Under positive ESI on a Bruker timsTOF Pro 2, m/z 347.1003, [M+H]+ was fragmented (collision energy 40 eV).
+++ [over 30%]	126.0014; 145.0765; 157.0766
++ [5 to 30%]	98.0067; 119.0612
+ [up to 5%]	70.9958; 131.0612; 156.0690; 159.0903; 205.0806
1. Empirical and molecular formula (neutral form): C16H18N4OS2
2. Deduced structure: CSCCC(NC(=O)c1scnc1C)c1nc2ccccc2[nH]1
